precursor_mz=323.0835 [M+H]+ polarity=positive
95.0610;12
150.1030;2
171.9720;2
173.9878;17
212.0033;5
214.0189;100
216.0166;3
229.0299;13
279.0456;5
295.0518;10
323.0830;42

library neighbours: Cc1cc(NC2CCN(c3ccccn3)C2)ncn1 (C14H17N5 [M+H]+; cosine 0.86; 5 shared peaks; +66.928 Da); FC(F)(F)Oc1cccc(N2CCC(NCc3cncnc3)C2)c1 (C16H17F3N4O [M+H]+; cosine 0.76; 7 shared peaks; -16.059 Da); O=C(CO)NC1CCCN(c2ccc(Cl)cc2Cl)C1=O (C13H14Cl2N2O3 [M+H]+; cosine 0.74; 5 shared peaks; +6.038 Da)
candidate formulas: C15H16Cl2N4 (+3.2 ppm), C8H9F3N8O3 (+3.9 ppm), C12H12FN6O2P (+5.9 ppm), C14H17ClF2O4 (-6.6 ppm); 86 CHNOPSFCl formulas within 10 ppm
formula: C15H16Cl2N4
fragments: 295.0518 C13H13Cl2N4+; 229.0299 C10H11Cl2N2+; 214.0189 C10H10Cl2N+; 173.9878 C7H6Cl2N+; 95.0610 C5H7N2+
groups: secondary amine, aniline nitrogen, benzene ring, pyrrolidine, pyrimidine, aryl chloride
smiles: Clc1ccc(N2CCC(NCc3cncnc3)C2)c(Cl)c1
instrument: Bruker timsTOF Pro 2
collision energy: 20 eV
ccs: 173.0
